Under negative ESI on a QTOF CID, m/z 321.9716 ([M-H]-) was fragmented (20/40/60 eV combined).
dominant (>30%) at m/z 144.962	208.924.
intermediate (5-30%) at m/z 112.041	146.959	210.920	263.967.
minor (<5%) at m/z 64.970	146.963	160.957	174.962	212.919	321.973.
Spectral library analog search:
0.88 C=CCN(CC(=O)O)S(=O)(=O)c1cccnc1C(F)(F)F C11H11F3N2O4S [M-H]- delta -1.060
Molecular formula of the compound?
C11H11Cl2NO4S
Can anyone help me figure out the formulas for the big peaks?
263.967 C9H8Cl2NO2S-; 208.924 C6H3Cl2O2S-; 174.962 C6H4ClO2S-; 144.962 C6H3Cl2-; 112.041 C5H6NO2-
Structural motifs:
carboxylic acid; sulfonamide; benzene ring; aryl chloride
Identify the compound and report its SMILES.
C=CCN(CC(=O)O)S(=O)(=O)c1cccc(Cl)c1Cl
